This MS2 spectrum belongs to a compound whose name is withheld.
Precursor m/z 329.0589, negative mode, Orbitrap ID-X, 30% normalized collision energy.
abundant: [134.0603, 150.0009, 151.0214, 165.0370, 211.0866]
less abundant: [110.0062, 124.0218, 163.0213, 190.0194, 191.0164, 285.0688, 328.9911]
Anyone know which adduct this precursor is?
[M-H]-
Monoisotopic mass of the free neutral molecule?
330.0674
Major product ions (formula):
151.0214 C8H7OS-; 150.0009 C7H4NOS-; 134.0603 C8H8NO-
Loss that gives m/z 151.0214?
C8H6N2O3
Best-fit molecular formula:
C16H14N2O4S
Elucidated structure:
C(=O)(O)c1cccnc1SCC(=O)Nc1ccc(C(C)=O)cc1
Name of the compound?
2-{[2-(4-acetylanilino)-2-oxoethyl]sulfanyl}nicotinic acid
